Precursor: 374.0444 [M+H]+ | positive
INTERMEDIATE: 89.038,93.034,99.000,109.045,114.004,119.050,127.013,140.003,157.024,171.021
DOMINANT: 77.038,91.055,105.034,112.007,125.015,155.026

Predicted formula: C13H15ClF3NO4S. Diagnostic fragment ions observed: 125.015 = chlorobenzyl, 77.038 = phenyl. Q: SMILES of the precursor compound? O=S(=O)(c1cc(Cl)c(OC)cc1C)N1CCC(O)(C(F)(F)F)C1. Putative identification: 1-(5-chloro-4-methoxy-2-methylbenzenesulfonyl)-3-(trifluoromethyl)pyrrolidin-3-ol. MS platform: Bruker timsTOF Pro 2. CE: 60 eV. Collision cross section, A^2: 174.8.
